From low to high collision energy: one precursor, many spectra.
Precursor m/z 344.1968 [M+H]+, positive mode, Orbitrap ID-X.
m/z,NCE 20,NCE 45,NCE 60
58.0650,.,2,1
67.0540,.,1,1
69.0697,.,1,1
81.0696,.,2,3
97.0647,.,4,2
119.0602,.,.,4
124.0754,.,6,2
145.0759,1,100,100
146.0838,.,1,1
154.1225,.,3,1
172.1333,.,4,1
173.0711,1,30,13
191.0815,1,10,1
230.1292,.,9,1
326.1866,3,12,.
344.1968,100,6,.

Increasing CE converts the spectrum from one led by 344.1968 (C19H26N3O3+) to one led by 145.0759 (C9H9N2+).
What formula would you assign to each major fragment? 326.1866 C19H24N3O2+, 173.0711 C10H9N2O+, 145.0759 C9H9N2+. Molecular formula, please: C19H25N3O3. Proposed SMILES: Cc1cccn2cc(CC(=O)N3CC(C)OC4(CCOCC4)C3)nc12.
